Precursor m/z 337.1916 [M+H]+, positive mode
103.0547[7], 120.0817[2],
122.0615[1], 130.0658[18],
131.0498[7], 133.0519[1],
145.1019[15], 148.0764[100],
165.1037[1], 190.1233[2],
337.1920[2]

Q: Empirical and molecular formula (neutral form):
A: C21H24N2O2
Q: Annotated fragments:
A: 148.0764 C9H10NO+, 145.1019 C11H13+, 130.0658 C9H8N+
Q: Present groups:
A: amide; benzene ring; pyridine
Q: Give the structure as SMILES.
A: O=C(Cc1ccc2c(c1)CCCC2)NC1CCCc2[nH]c(=O)ccc21
Q: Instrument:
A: Bruker timsTOF Pro 2
Q: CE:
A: 40 eV
Q: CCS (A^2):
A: 188.8
